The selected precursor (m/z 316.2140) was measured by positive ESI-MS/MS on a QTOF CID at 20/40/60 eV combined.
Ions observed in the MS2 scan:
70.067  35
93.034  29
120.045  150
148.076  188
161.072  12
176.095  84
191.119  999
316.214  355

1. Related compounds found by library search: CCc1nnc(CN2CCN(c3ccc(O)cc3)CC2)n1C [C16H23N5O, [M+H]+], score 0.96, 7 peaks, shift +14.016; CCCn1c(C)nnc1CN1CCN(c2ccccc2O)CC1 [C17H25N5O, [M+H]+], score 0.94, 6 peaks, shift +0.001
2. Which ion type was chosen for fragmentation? [M+H]+
3. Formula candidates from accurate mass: C17H25N5O (+2.6 ppm), C15H30N3O2P (-2.7 ppm), C11H27F2N5O3 (-4.7 ppm); 10 CHNOPSFCl formulas within 10 ppm
4. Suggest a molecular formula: C17H25N5O
5. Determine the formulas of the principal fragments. 191.119 C11H15N2O+; 148.076 C9H10NO+; 120.045 C7H6NO+
6. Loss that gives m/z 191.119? C6H11N3
7. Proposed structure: CC(C)c1nnc(CN2CCN(c3ccc(O)cc3)CC2)n1C
8. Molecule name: 4-(4-{[4-methyl-5-(propan-2-yl)-4H-1,2,4-triazol-3-yl]methyl}piperazin-1-yl)phenol
